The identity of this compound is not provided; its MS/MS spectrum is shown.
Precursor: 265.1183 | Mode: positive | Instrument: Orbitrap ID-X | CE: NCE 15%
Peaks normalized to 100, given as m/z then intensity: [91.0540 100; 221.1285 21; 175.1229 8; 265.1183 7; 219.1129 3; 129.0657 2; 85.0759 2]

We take [M+H]+, so the intact neutral weighs 265.1183 - 1.0073 = 264.1110 Da.
5 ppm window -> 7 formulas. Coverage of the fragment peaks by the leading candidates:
C13H16N2O4 +0.1 ppm, 100%
C11H18F2N2OS +0.9 ppm, 75%
C7H17N6O3P +4.0 ppm, 82%
Record: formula C13H16N2O4; mass accuracy +0.1 ppm; RDBE 7; chosen by fragment support.
Breaking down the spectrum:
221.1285 C12H17N2O2+, loss of carbon dioxide (CO2)
219.1129 C12H15N2O2+, loss of formic acid (or H2O + CO) (CH2O2)
175.1229 C11H15N2+, loss of C2H2O4
91.0540 C7H7+, loss of C6H10N2O4; benzyl/tropylium
These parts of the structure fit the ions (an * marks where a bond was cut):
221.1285 *C1CN(C(=O)OCc2ccccc2)CCN1
219.1129 *C1CN(C(=O)OCc2ccccc2)CCN1
91.0540 *Cc1ccccc1
Conclusion: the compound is O=C(O)C1CN(C(=O)OCc2ccccc2)CCN1, formula C13H16N2O4.
The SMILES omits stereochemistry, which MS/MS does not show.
